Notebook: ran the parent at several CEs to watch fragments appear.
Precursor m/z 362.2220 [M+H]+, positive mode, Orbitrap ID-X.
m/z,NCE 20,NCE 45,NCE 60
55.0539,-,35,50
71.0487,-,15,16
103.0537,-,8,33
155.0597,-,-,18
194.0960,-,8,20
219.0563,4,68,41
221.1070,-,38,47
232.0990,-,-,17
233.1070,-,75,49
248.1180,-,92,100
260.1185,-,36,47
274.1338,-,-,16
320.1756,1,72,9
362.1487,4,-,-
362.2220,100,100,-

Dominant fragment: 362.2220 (C23H28N3O+) at low energy, 248.1180 (C16H14N3+) at high energy.
FRAGMENTS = 320.1756 C20H22N3O+, 274.1338 C18H16N3+, 260.1185 C17H14N3+, 248.1180 C16H14N3+, 233.1070 C16H13N2+, 232.0990 C16H12N2+, 221.1070 C15H13N2+, 155.0597 C10H7N2+
FORMULA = C23H27N3O
SMILES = CC(C)N(CCCCO)c1cnc(-c2ccccc2)c(-c2ccccc2)n1
